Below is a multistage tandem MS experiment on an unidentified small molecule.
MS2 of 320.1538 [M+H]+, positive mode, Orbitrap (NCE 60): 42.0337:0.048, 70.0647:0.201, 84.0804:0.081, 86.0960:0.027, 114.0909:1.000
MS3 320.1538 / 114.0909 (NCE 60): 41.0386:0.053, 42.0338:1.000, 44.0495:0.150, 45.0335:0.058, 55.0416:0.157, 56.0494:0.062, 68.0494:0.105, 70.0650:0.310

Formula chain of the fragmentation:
C15H22N5OS+, minus C9H10N4S gives C6H12NO+
1. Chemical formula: C15H21N5OS
2. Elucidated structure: Cc1ccc(-c2nnc(SCCN3CCOCC3)n2N)cc1
